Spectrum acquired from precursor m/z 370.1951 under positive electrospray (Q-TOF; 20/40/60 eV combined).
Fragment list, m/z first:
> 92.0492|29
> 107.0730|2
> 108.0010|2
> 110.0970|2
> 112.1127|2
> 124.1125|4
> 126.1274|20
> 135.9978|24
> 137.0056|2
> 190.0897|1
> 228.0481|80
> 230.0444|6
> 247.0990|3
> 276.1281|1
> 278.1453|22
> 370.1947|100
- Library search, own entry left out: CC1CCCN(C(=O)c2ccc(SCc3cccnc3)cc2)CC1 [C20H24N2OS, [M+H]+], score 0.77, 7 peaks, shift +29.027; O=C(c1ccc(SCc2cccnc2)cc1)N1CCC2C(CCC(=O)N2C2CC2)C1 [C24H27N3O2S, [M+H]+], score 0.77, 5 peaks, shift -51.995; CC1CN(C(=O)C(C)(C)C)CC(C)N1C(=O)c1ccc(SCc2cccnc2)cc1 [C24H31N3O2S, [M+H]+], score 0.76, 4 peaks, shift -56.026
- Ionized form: [M+H]+
- Formulas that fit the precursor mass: C21H27N3OS (+0.9 ppm), C16H33FNO3PS (-6.7 ppm), C17H33ClFNO2S (-7.1 ppm), C15H27ClF3N5 (-7.8 ppm), C10H24F5N7O2 (-9.0 ppm); 49 CHNOPSFCl formulas within 10 ppm
- Empirical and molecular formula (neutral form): C21H27N3OS
- Fragment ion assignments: 278.1453 C15H22N2OS+; 228.0481 C13H10NOS+; 126.1274 C8H16N+; 124.1125 C8H14N+; 92.0492 C6H6N+
- Annotated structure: CN1CCC(C)(CNC(=O)c2ccc(SCc3cccnc3)cc2)CC1
